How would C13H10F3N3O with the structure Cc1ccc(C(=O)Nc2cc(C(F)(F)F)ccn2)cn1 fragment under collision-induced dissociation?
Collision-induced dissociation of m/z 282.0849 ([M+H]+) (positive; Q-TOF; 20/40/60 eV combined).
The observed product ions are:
moderate (5-30%) at m/z 78.034 [C5H4N+], 92.050 [C6H6N+], 110.060, 120.045 [C7H6NO+], 146.022 [C6H3F3N+], 189.027 [C7H4F3N2O+].
intense (above 30% of base peak) at m/z 94.066 [C6H8N+], 282.085 [C13H11F3N3O+].
